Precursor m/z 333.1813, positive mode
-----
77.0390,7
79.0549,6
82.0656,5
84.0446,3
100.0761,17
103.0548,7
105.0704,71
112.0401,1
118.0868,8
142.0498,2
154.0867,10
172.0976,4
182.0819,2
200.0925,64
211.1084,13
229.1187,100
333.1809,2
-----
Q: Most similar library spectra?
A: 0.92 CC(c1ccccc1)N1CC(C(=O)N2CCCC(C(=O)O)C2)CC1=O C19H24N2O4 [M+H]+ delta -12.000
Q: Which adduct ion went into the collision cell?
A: [M+H]+
Q: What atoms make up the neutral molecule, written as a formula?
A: C18H24N2O4
Q: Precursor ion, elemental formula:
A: C18H25N2O4+
Q: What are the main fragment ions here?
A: 229.1187 C10H17N2O4+; 200.0925 C9H14NO4+; 105.0704 C8H9+
Q: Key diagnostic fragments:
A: 77.0390 = phenyl
Q: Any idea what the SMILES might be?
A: CC(c1ccccc1)N1CC(C(=O)N2CC(O)CC2CO)CC1=O
Q: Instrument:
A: Bruker timsTOF Pro 2
Q: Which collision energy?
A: 20/40/60 eV combined
Q: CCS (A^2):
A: 176.7
